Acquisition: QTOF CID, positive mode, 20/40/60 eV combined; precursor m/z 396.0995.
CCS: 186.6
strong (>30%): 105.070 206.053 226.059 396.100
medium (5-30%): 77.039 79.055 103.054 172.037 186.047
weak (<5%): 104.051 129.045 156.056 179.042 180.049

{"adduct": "[M+H]+", "formula": "C18H16F3N3O2S", "diagnostic_ions": "77.039 = phenyl", "smiles": "Cc1ccc(C)c(S(=O)(=O)Nc2cnn(-c3ccccc3)c2C(F)(F)F)c1"}
